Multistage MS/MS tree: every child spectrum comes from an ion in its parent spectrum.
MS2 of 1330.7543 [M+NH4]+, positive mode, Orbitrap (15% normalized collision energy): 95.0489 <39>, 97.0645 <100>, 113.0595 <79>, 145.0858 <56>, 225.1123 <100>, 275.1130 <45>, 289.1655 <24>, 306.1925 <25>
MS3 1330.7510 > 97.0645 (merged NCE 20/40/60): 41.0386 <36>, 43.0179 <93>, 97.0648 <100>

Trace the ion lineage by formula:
C67H112NO25+ -(C61H103NO24)-> C6H9O+
FORMULA: C67H108O25
CLASS: Steroidal glycosides
SMILES: CC=C(C)C(=O)OC1CC2C(CC=C3CC(OC4CC(OC)C(OC5CC(OC)C(OC6CC(OC)C(OC7CC(OC)C(OC8CC(OC)C(OC9OC(CO)C(O)C(O)C9O)C(C)O8)C(C)O7)C(C)O6)C(C)O5)C(C)O4)CCC32C)C2(O)CCC(C(C)=O)C12C
